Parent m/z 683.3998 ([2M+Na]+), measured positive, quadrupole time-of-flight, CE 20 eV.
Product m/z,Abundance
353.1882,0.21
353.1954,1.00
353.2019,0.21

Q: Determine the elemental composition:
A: C18H26N4O2
Q: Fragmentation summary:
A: 353.1954 C18H26N4NaO2+
